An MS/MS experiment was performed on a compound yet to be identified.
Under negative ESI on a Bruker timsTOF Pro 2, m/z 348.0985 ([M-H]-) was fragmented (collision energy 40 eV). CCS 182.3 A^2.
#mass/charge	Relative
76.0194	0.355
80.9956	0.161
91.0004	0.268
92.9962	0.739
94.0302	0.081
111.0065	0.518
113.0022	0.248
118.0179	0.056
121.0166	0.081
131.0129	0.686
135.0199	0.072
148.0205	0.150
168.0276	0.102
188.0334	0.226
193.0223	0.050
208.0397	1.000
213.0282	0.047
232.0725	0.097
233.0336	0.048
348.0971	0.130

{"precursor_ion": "C14H14F4N3O3-", "formula": "C14H15F4N3O3", "smiles": "CN1CC(NC(=O)c2ccc(OCC(F)(F)C(F)F)nc2)CC1=O", "name": "N-(1-methyl-5-oxopyrrolidin-3-yl)-6-(2,2,3,3-tetrafluoropropoxy)pyridine-3-carboxamide"}
